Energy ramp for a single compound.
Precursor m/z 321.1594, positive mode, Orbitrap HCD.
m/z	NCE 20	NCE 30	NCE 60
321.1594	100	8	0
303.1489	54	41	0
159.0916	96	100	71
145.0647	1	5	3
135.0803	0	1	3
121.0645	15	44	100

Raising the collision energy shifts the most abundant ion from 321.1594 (C20H21N2O2+) to 121.0645 (C8H9O+).
Q: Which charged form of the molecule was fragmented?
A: [M+H]+
Q: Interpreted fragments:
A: 303.1489 C20H19N2O+, 159.0916 C10H11N2+, 121.0645 C8H9O+
Q: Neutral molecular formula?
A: C20H20N2O2
Q: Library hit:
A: 3-(4-methoxyphenyl)-N-(2-methylquinolin-8-yl)propanamide
Q: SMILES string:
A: COc1ccc(CCC(=O)Nc2cccc3ccc(C)nc23)cc1
